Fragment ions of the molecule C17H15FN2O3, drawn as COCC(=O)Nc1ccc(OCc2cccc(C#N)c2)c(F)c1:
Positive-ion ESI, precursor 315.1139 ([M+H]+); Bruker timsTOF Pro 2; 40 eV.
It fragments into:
<peaks>
- 89.039;14
- 111.048;4
- 112.056;2
- 116.050;100
- 126.036;11
- 131.074;9
- 139.043;11
- 141.059;5
</peaks>
CCS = 164.6
